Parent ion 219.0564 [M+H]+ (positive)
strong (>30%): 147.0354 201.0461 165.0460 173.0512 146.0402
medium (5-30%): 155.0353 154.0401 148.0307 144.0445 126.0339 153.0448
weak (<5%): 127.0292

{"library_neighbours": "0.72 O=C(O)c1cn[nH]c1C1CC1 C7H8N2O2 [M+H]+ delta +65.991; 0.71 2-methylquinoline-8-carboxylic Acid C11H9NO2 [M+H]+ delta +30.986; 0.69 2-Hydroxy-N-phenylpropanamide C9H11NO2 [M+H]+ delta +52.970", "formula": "C11H7FN2O2", "precursor_ion": "C11H8FN2O2+", "smiles": "O=C(O)c1c(F)cccc1-c1ncccn1", "instrument": "Orbitrap ID-X", "collision_energy": "NCE 60%"}
